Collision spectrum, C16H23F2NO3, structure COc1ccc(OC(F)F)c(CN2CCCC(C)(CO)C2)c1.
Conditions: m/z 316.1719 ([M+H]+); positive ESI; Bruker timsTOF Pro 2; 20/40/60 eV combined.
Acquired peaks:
m/z 83.029   11% | 91.055   9% | 96.038   8% | 109.046   37% | 121.066   6% | 139.056   60% | 187.057   30% <C9H9F2O2+> | 316.172   100% <C16H24F2NO3+>
